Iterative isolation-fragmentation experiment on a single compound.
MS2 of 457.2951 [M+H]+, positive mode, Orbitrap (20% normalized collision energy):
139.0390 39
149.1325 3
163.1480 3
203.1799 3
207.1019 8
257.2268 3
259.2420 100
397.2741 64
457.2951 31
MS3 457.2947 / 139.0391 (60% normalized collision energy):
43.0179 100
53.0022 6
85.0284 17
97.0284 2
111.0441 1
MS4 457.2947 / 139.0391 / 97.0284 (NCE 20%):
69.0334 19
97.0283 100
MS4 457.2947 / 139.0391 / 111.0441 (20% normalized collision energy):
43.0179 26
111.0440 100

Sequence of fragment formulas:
C28H41O5+, minus C21H34O2 gives C7H7O3+, minus C2H2O gives C5H5O2+
C28H41O5+, minus C21H34O2 gives C7H7O3+, minus CO gives C6H7O2+
What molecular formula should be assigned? C28H40O5
What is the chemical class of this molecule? Organoheterocyclic compounds / Naphthopyrans
Please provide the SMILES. CC(=O)OC1CCC2(C)C(CCC3(C)C4Cc5c(oc(C)cc5=O)OC4(C)CCC32)C1(C)C
Molecule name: Chevalone C
Isolated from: Aspergillus chevalieri
